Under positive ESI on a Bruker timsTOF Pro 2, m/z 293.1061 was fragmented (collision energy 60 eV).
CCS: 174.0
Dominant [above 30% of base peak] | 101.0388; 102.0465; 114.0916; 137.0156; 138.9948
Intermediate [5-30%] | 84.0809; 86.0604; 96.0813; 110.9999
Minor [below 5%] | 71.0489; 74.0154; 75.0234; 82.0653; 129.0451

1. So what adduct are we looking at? [M+H]+
2. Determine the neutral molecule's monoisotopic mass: 292.0979
3. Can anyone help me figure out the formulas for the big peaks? 114.0916 C6H12NO+; 110.9999 C6H4Cl+; 96.0813 C6H10N+; 86.0604 C4H8NO+; 84.0809 C5H10N+
4. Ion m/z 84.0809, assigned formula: C5H10N+
5. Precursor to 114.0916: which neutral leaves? C9H6ClNO
6. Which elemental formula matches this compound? C15H17ClN2O2
7. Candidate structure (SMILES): OC1CCCN(Cc2ncc(-c3ccc(Cl)cc3)o2)C1
